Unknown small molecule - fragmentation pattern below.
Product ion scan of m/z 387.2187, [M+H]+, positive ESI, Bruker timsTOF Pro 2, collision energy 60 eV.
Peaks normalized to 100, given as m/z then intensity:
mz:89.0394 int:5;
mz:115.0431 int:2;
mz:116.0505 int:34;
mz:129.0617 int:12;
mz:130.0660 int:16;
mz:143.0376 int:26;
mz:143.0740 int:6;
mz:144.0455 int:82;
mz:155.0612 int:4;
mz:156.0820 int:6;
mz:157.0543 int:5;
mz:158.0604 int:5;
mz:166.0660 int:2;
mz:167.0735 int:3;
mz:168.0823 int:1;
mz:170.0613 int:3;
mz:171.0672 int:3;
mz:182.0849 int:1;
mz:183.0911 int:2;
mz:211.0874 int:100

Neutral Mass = 386.2107
Precursor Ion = C24H27N4O+
Fragments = 211.0874 C13H11N2O+; 144.0455 C9H6NO+; 116.0505 C8H6N+
Diagnostic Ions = 130.0660 = indolylmethyl (quinolinium)
Formula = C24H26N4O
Rdbe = 14
Groups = amide, tertiary amine, nitrile, benzene ring, indole, piperazine
Smiles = N#CCCCn1cc(C(=O)N2CCN(Cc3ccccc3)CC2)c2ccccc21
